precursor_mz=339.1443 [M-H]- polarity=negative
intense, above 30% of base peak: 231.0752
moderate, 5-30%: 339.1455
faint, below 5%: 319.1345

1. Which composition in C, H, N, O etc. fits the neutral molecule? C16H19F3N4O
2. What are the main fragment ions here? 231.0752 C10H10F3N2O-
3. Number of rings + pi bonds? 8
4. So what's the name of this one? 3-[2-(1-methyl-1H-pyrazol-5-yl)ethyl]-1-[(1R)-1-[4-(trifluoromethyl)phenyl]ethyl]urea
5. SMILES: CC(NC(=O)NCCc1ccnn1C)c1ccc(C(F)(F)F)cc1
6. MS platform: Bruker timsTOF Pro 2
7. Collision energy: 20 eV
8. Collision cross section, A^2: 179.9
